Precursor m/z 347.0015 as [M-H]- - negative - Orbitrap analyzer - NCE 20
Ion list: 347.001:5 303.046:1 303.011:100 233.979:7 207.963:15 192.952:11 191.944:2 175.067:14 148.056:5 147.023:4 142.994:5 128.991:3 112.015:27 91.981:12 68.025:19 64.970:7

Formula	C11H10ClFN4O4S
Smiles	c1cc(F)c(Cl)cc1S(=O)(=O)NCCn1cc(C(=O)O)nn1
